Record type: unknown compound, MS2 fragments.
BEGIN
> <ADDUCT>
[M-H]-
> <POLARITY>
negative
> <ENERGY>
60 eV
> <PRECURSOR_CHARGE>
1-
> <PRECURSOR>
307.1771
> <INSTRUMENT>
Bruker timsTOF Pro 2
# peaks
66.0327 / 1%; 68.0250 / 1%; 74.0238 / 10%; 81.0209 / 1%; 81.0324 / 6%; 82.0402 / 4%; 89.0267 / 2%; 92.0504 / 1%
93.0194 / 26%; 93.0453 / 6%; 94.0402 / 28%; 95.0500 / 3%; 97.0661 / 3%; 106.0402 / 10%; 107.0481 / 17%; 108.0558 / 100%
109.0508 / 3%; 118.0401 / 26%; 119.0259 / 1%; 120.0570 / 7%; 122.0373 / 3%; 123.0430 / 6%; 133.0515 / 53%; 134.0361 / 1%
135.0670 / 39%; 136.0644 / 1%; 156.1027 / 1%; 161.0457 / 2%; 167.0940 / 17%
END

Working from [M-H]-: M = 307.1771 + 1.0073 = 308.1844 Da.
formula_candidates=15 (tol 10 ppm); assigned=C15H24N4O3; error=-1.5 ppm; rdbe=6
Interpretation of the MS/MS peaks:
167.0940 C7H11N4O-, loss of C8H12O2
135.0670 C6H7N4-, loss of C9H16O3
133.0515 C6H5N4-, loss of C9H18O3
118.0401 C6H4N3-, loss of C9H19NO3
108.0558 C5H6N3-, loss of C10H17NO3
94.0402 C4H4N3-, loss of C11H19NO3
93.0194 C3HN4-, loss of C12H22O3
Likely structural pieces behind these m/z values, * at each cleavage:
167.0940 *N1CC(OC)CC1c1ncn[nH]1
135.0670 *C1CC(c2ncn[nH]2)N(*)C1
133.0515 *C1CC(c2ncn[nH]2)N(*)C1
94.0402 *CC(*)c1ncn[nH]1
Compound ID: 2-(cyclohexyloxy)-1-[(2S,4R)-4-methoxy-2-(1H-1,2,4-triazol-5-yl)pyrrolidin-1-yl]ethan-1-one; molecular formula C15H24N4O3; SMILES COC1CC(c2ncn[nH]2)N(C(=O)COC2CCCCC2)C1
